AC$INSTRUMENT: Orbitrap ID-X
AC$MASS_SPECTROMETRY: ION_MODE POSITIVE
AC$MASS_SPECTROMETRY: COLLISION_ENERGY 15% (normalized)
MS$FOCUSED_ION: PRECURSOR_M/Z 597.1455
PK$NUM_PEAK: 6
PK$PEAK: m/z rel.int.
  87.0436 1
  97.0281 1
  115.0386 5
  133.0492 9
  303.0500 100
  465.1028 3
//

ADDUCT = [M+H]+
FORMULA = C26H28O16
PRECURSOR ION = C26H29O16+
FRAGMENTS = 465.1028 C21H21O12+, 303.0500 C15H11O7+, 133.0492 C5H9O4+, 115.0386 C5H7O3+
NEUTRAL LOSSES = C5H8O4 (an anhydropentose) to 465.1028
SMILES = O=c1c(OC2OC(CO)C(O)C(O)C2OC2OCC(O)(CO)C2O)c(-c2ccc(O)c(O)c2)oc2cc(O)cc(O)c12
MAIN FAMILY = Asteraceae
